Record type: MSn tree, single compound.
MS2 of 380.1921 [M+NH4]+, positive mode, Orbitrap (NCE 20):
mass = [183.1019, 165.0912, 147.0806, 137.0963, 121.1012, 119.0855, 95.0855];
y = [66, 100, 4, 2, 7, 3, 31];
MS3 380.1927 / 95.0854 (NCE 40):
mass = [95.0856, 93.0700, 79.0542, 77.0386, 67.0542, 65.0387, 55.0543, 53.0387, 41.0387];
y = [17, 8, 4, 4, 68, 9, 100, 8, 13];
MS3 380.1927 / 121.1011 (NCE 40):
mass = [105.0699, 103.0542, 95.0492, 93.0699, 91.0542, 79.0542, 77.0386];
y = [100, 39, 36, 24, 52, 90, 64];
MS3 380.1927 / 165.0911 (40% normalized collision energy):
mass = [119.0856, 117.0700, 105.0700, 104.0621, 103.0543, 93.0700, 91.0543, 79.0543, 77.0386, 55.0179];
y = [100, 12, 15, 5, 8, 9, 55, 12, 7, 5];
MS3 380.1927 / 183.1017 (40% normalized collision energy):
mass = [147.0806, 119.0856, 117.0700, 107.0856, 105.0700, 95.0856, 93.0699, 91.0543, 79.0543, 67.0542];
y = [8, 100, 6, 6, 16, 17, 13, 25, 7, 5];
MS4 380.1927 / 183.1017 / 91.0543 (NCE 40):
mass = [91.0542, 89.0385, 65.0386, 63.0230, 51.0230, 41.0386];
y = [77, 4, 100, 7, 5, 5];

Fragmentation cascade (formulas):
C16H30NO9+, minus C9H19NO9 gives C7H11+
C16H30NO9+, minus C7H17NO9 gives C9H13+
C16H30NO9+, minus C6H17NO7 gives C10H13O2+
C16H30NO9+, minus C6H15NO6 gives C10H15O3+, minus C3H8O3 gives C7H7+
Question: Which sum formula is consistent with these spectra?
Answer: C16H26O9
Question: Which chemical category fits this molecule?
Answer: Prenol lipids / Terpene glycosides
Question: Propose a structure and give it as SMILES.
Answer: CC1=C(COC2OC(CO)C(O)C(O)C2O)C(C(CO)C(=O)O)CC1
